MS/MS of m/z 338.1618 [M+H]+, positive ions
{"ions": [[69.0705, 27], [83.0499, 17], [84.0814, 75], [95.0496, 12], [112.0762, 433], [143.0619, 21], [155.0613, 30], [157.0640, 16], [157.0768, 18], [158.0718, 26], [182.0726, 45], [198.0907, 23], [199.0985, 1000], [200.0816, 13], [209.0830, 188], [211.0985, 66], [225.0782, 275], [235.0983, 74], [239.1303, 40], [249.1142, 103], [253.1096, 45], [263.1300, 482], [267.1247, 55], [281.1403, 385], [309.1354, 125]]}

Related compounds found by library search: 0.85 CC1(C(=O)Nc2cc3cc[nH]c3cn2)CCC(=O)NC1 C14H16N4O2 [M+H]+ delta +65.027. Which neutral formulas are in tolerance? C18H19N5O2 (+1.9 ppm), C13H20ClN9 (+4.5 ppm), C13H19F4N5O (+5.8 ppm), C12H24ClN5O4 (+8.4 ppm), C18H24FNO2S (+9.9 ppm); 38 CHNOPSFCl formulas within 10 ppm. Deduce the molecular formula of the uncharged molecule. C18H19N5O2. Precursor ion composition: C18H20N5O2+. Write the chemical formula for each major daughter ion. 309.1354 C17H17N4O2+, 281.1403 C16H17N4O+, 263.1300 C16H15N4+, 249.1142 C15H13N4+, 225.0782 C12H9N4O+, 209.0830 C12H9N4+, 199.0985 C11H11N4+, 112.0762 C6H10NO+. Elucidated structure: Cc1cc(NC(=O)C2(C)CCC(=O)NC2)nn1-c1cccc(C#N)c1. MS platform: Bruker timsTOF Pro 2. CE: 40 eV. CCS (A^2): 191.4.
